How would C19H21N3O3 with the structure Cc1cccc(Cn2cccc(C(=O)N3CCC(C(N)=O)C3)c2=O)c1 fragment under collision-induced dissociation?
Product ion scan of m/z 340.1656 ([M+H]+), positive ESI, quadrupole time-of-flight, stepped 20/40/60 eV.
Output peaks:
77.039 (7, C6H5+), 79.055 (6, C6H7+), 103.055 (5, C8H7+), 105.071 (100, C8H9+), 226.087 (44, C14H12NO2+), 340.166 (34, C19H22N3O3+)
